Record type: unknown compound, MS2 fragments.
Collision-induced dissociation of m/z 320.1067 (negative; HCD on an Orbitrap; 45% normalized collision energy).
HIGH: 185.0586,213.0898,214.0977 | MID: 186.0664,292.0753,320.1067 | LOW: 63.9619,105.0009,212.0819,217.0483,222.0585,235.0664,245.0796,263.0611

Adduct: [M-H]-
Formula: C15H19N3O3S
Smiles: c1ccc(-c2ccc(OCC)nn2)cc1NS(=O)(=O)CCC
Name: N-[3-(6-ethoxypyridazin-3-yl)phenyl]propane-1-sulfonamide
